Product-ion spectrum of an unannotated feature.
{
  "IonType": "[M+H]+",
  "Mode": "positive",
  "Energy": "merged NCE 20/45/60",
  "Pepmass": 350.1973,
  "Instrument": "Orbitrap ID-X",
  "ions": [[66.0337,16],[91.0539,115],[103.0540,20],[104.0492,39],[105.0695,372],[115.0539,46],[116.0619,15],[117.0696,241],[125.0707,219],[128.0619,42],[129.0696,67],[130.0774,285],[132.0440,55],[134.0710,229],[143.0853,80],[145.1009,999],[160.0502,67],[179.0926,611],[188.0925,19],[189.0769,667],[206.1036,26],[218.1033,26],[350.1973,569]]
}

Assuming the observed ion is [M+H]+, M is 350.1973 - 1.0073 = 349.1900 Da.
My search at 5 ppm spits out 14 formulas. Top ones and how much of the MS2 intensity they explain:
C20H31NS2 +0.7 ppm, 56%
C20H23N5O -0.7 ppm, 100%
C15H23F4N5 +3.0 ppm, 56%
C17H24FN5O2 -4.0 ppm, 100%
Candidate C20H23N5O preferred (-0.7 ppm, RDBE 12); candidates such as C17H24FN5O2 achieve the same coverage only with more heteroatom kinds.
What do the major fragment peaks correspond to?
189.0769 C9H9N4O+, loss of C11H15N
145.1009 C11H13+, loss of C9H11N5O
143.0853 C11H11+, loss of C9H13N5O
130.0774 C10H10+, loss of C10H14N5O
117.0696 C9H9+, loss of C11H15N5O
105.0695 C8H9+, loss of C12H15N5O
91.0539 C7H7+, loss of C13H17N5O; benzyl/tropylium
Correct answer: Cc1cc(C)n2nc(CC(=O)N3CCCC3c3ccccc3C)nc2n1 with formula C20H23N5O
